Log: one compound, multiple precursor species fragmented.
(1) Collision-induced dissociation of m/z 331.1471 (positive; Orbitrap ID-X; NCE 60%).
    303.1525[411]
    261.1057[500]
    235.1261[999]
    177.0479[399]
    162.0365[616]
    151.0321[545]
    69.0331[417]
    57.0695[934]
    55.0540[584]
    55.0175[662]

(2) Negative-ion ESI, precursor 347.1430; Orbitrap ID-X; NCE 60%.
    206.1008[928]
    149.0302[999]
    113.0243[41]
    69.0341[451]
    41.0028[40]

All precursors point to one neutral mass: 348.1504 from 331.1471 as [M+H-H2O]+; 348.1503 from 347.1430 as [M-H]-.
formula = C18H24N2O3S
fragments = from the [M-H]- precursor, 206.1008 C12H16NS-, 149.0302 C8H7NS-, 113.0243 C5H5O3-, 69.0341 C4H5O-, 41.0028 C2HO-
smiles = C(=O)(O)CCCC(=O)Nc1sc2c(c1C#N)CCC(C(C)(C)C)C2
